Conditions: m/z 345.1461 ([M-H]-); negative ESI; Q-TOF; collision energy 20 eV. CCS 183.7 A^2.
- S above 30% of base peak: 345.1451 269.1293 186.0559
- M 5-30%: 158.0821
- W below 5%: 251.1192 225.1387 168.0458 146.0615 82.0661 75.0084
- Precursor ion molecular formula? C18H21N2O5-
- Annotate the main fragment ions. 269.1293 C16H17N2O2-, 186.0559 C11H8NO2-, 158.0821 C7H12NO3-
- Give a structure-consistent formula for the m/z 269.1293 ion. C16H17N2O2-
- Formula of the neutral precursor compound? C18H22N2O5
- SMILES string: COCC1(C(=O)O)CCCN1C(=O)CN1C(=O)CCc2ccccc21
